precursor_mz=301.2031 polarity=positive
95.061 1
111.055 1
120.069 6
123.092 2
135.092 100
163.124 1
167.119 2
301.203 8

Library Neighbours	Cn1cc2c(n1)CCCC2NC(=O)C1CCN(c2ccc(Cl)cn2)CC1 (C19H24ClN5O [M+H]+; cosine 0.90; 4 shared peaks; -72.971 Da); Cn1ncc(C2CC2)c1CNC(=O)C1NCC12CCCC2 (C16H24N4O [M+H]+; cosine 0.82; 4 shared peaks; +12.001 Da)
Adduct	[M+H]+
Neutral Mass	300.1950
Formula	C17H24N4O
Name	2-ethyl-N-{[(2R,3S)-2-(1-methyl-1H-pyrazol-5-yl)oxan-3-yl]methyl}pyridin-4-amine
Smiles	CCc1cc(NCC2CCCOC2c2ccnn2C)ccn1
Instrument	Bruker timsTOF Pro 2
Collision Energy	40 eV
Ccs	171.6
